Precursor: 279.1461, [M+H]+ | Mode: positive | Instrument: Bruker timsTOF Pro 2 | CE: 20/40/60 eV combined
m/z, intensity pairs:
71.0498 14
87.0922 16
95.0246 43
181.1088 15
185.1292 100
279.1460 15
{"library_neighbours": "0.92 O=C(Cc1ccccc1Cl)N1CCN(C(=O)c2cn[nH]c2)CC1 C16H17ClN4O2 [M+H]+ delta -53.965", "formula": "C13H18N4O3", "fragments": "185.1292 C9H17N2O2+; 95.0246 C4H3N2O+; 87.0922 C4H11N2+", "smiles": "O=C(c1cn[nH]c1)N1CCN(C(=O)C2CCCO2)CC1"}
